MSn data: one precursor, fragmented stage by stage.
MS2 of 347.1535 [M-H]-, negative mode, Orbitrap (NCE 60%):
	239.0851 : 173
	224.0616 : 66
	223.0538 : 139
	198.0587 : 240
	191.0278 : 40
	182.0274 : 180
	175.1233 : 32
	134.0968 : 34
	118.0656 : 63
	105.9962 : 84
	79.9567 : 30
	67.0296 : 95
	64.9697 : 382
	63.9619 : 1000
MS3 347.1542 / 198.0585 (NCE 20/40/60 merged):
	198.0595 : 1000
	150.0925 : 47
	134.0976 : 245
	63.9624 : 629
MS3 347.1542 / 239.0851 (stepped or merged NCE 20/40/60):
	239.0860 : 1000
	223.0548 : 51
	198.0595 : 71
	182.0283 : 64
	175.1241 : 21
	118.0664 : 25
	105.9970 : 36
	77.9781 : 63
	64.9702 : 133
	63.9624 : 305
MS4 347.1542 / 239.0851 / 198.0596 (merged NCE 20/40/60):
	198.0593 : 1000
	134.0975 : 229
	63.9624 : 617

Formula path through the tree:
C17H23N4O2S-, minus C8H11N3 gives C9H12NO2S-
C17H23N4O2S-, minus C6H8N2 gives C11H15N2O2S-, minus C2H3N gives C9H12NO2S-
1. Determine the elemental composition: C17H24N4O2S
2. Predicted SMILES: Cc1ccc(S(=O)(=O)NC2CC(Cn3cccn3)C2)cc1N(C)C
